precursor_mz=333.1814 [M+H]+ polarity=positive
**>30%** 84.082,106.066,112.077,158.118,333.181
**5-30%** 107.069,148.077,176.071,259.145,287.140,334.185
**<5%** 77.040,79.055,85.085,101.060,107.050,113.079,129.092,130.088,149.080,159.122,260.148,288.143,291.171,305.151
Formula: C18H24N2O4
Fragments: 287.140 C16H19N2O3+; 259.145 C15H19N2O2+; 176.071 C10H10NO2+; 158.118 C8H16NO2+; 148.077 C9H10NO+; 112.077 C6H10NO+; 106.066 C7H8N+; 84.082 C5H10N+
Groups: ester; amide; benzene ring; piperidine
Smiles: CCOC(=O)C1CCCN(C(=O)Cc2ccc(NC(C)=O)cc2)C1
Instrument: Bruker timsTOF Pro 2
Collision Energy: stepped 20/40/60 eV
Ccs: 185.9
